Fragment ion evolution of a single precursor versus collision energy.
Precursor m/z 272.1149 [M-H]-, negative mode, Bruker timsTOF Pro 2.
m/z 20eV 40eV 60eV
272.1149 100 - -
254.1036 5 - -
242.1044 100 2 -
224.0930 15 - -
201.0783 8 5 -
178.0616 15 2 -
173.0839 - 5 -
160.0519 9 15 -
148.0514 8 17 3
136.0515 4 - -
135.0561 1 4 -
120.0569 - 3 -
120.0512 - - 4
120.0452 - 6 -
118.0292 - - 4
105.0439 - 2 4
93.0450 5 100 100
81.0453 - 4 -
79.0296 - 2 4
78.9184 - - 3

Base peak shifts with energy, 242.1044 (C12H12N5O-) first, then 93.0450 (C5H5N2-) at the top of the ramp.
1. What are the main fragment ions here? 242.1044 C12H12N5O-; 224.0930 C12H10N5-; 178.0616 C8H8N3O2-; 160.0519 C8H6N3O-; 148.0514 C7H6N3O-; 93.0450 C5H5N2-
2. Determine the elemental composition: C13H15N5O2
3. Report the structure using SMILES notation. Cc1nnccc1C(=O)NC1CCOC1c1ccn[nH]1
